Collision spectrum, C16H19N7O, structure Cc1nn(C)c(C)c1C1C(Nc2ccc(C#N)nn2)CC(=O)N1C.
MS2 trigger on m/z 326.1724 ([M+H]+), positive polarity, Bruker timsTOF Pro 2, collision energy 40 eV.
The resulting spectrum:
96.045: 100
157.051: 76
111.092: 45
267.136: 40
123.092: 39
178.135: 33
185.046: 31
206.130: 24
147.093: 24
295.131: 17
149.108: 16
216.089: 15
226.110: 13
147.067: 12
188.094: 10
252.113: 10
253.120: 8
159.067: 7
175.087: 6
198.079: 5
